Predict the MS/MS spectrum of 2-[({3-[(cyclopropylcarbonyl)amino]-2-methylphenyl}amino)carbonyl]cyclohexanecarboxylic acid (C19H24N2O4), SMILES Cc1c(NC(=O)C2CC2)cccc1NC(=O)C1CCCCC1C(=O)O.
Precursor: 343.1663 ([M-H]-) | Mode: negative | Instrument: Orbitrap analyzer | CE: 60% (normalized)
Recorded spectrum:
strong (>30%): 109.0652 [C7H9O-] 121.0763 [C7H9N2-] 171.0918 [C11H11N2-] 189.1023 [C11H13N2O-]
medium (5-30%): 147.0554 [C8H7N2O-] 153.0549 [C8H9O3-]
weak (<5%): 125.0605 [C7H9O2-] 297.1601 [C18H21N2O2-]
